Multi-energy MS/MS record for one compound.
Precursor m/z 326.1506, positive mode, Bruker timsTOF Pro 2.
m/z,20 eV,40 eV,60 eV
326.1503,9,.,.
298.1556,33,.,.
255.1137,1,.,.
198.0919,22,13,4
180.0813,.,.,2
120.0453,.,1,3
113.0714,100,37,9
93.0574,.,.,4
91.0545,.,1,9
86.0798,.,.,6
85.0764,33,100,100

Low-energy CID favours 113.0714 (C5H9N2O+), whereas high-energy CID favours 85.0764 (C4H9N2+).
1. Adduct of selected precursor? [M+H]+
2. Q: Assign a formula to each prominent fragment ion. 298.1556 C17H20N3O2+; 198.0919 C13H12NO+; 113.0714 C5H9N2O+; 85.0764 C4H9N2+
3. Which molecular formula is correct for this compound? C18H19N3O3
4. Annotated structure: O=C1CN(CC(=O)Nc2ccccc2Oc2ccccc2)CCN1
